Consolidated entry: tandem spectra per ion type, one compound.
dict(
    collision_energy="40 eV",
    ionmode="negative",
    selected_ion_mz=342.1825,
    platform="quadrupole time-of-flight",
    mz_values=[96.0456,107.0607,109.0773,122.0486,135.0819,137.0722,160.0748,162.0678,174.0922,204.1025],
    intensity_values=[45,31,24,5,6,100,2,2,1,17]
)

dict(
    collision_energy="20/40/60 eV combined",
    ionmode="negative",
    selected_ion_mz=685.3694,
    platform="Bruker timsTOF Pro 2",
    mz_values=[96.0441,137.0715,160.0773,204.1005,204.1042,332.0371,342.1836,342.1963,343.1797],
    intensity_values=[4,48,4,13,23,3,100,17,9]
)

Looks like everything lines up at 343.1898 from 342.1825 as [M-H]-, 343.1883 from 685.3694 as [2M-H]- neutral.
FORMULA	C19H25N3O3
FRAGMENTS	from the [2M-H]- precursor, 342.1836 C19H24N3O3-; 204.1042 C12H14NO2-; 160.0773 C10H10NO-; 137.0715 C7H9N2O-; 96.0441 C5H6NO-
SMILES	[nH]1nc(C)c(C2COCCN2C(=O)c2ccc(C(C)C)cc2O)c1C
